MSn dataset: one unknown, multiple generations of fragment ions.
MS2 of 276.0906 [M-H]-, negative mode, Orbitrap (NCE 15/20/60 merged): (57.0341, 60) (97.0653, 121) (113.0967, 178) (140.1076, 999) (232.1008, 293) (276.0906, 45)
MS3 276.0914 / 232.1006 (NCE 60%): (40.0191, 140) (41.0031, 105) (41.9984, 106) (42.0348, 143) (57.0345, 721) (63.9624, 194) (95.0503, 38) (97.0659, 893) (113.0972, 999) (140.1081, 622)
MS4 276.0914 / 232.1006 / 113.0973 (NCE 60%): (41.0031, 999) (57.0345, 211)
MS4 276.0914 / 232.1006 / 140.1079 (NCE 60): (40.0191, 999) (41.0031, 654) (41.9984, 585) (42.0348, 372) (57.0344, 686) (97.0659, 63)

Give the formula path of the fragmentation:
C11H18NO5S-, minus CO2 gives C10H18NO3S-, minus C3H5NO2S gives C7H13O-
C11H18NO5S-, minus CO2 gives C10H18NO3S-, minus C2H4O2S gives C8H14NO-
Question: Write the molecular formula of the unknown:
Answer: C11H19NO5S
Question: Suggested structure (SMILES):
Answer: CCCCCC(=O)N1CCS(=O)(=O)CC1C(=O)O
